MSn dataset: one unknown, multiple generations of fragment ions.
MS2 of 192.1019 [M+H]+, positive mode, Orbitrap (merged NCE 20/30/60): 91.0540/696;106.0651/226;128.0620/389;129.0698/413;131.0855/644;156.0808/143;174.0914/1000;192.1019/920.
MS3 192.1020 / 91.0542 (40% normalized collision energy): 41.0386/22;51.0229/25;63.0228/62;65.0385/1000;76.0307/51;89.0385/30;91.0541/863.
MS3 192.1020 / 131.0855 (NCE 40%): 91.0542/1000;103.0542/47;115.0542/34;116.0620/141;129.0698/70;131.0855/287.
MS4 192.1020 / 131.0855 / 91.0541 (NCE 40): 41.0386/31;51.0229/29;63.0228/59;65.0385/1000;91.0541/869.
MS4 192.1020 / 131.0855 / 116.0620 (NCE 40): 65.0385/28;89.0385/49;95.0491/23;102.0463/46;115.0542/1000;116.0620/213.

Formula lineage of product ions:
C11H14NO2+, minus C4H7NO2 gives C7H7+
C11H14NO2+, minus CH3NO2 gives C10H11+, minus C3H4 gives C7H7+
C11H14NO2+, minus CH3NO2 gives C10H11+, minus CH3 gives C9H8+
{"formula": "C11H13NO2", "smiles": "C1CC(C(=O)O)C(c2ccccc2)N1"}
